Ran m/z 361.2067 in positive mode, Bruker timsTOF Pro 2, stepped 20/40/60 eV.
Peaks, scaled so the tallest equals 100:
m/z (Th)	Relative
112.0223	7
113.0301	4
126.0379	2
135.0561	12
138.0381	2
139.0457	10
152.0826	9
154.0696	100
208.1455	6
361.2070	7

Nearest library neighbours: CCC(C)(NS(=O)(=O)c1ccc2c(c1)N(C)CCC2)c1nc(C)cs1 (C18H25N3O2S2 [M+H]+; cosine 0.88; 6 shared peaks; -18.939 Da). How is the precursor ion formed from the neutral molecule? [M+H]+. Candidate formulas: C17H33N2O2PS (-1.7 ppm), C19H28N4OS (+2.9 ppm), C14H28F4N4S (+6.5 ppm); 42 CHNOPSFCl formulas within 10 ppm. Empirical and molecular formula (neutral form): C19H28N4OS. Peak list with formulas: 154.0696 C8H12NS+; 139.0457 C7H9NS+; 135.0561 C7H7N2O+. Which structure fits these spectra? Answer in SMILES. CCC(C)(NC(=O)c1cc(C2CC2)n(C(C)(C)C)n1)c1nc(C)cs1.
